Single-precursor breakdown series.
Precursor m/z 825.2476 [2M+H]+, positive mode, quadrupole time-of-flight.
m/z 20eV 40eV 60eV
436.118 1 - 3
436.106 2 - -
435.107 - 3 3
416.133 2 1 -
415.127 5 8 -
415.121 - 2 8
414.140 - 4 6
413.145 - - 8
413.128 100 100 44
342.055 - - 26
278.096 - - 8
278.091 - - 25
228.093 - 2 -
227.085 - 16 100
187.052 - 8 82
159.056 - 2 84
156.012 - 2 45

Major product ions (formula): 413.128 C20H21N4O4S+; 159.056 C9H7N2O+; 156.012 C6H6NO2S+. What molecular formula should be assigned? C20H20N4O4S. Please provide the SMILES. O=C(Cc1n[nH]c(=O)c2ccccc12)Nc1ccc(S(=O)(=O)N2CCCC2)cc1. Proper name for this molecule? 2-(4-oxo-3,4-dihydrophthalazin-1-yl)-N-[4-(pyrrolidine-1-sulfonyl)phenyl]acetamide.
